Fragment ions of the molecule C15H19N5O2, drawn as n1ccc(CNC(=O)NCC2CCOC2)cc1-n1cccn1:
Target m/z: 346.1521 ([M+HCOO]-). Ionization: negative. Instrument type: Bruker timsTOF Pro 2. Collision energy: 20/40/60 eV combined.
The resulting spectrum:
300.1465:100
144.0564:37
173.0831:6
67.0301:6
117.0457:3
146.0723:3
199.0627:2
Ion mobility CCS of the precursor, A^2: 189.1
